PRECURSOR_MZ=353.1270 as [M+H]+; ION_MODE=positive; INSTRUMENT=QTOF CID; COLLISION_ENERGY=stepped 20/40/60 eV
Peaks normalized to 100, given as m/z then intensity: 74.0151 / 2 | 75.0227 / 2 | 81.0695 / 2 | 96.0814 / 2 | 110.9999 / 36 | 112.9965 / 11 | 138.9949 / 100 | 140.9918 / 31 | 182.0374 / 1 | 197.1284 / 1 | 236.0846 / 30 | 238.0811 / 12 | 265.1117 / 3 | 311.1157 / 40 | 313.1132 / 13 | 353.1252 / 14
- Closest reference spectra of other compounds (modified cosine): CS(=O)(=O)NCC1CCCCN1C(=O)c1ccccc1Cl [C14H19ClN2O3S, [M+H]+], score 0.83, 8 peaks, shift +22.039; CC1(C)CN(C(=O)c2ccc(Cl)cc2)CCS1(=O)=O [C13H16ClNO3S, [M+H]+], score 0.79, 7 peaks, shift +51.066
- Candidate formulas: C17H21ClN2O4 (+2.1 ppm), C15H26ClFN2S2 (-3.6 ppm), C12H22Cl2N6O2 (+4.5 ppm), C18H24O3S2 (+8.6 ppm); 88 CHNOPSFCl formulas within 10 ppm
- Suggest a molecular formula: C17H21ClN2O4
- Top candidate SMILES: O=C(O)CN(C(C)=O)C1CCCN(C(=O)c2cccc(Cl)c2)CC1
